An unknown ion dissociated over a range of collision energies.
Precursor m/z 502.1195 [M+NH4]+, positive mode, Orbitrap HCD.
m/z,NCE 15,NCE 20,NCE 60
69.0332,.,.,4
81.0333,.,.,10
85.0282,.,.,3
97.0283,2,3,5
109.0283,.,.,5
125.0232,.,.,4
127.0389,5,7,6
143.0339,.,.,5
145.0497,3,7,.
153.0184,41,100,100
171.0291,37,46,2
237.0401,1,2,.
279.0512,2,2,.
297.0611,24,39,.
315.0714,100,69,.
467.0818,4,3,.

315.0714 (C13H15O9+) rules the low-energy spectrum, and 153.0184 (C7H5O4+) rules the high-energy one.
- Main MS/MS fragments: 315.0714 C13H15O9+, 297.0611 C13H13O8+, 171.0291 C7H7O5+, 153.0184 C7H5O4+
- Best-fit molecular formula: C20H20O14
- Predicted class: Phenylpropanoids and polyketides > Tannins
- NP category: Shikimates and Phenylpropanoids; Phenolic acids (C6-C1)
- Propose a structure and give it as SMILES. O=C(OCC1OC(OC(=O)c2cc(O)c(O)c(O)c2)C(O)C(O)C1O)c1cc(O)c(O)c(O)c1
